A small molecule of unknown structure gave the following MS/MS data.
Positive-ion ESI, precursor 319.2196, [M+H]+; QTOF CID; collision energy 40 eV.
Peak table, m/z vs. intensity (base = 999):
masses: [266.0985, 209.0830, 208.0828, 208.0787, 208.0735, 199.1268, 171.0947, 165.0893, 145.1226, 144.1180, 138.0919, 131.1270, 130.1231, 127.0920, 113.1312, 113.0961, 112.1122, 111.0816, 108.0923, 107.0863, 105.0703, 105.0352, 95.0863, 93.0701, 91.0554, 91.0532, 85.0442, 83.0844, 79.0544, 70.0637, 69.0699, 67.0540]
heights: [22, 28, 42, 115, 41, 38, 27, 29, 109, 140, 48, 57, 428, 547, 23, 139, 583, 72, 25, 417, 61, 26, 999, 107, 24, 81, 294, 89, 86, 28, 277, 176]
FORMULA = C16H28F2N2O2
SMILES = CC1CC(CNC(=O)NC(C)C2CCC(F)(F)CC2)C(C)O1
